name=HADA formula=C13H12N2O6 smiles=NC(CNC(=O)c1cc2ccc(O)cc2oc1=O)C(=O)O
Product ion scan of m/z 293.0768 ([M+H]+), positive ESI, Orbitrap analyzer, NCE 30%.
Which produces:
30-100%: m/z 207.0293 / 229.0613 [C12H9N2O3+] / 276.0511 [C13H10NO6+]
5-30%: m/z 247.0720 [C12H11N2O4+] / 230.0454 [C12H8NO4+] / 189.0187 [C10H5O4+] / 202.0503 [C11H8NO3+] / 275.0673 [C13H11N2O5+]
